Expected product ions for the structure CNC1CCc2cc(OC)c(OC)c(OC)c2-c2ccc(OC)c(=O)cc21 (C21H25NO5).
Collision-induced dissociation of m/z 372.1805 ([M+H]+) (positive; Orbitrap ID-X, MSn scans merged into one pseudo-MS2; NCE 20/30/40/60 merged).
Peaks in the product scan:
s (30-100%):
224.083; 227.070; 239.107; 255.065; 267.102; 282.125; 285.112; 310.119; 312.159; 313.143; 341.138; 372.180
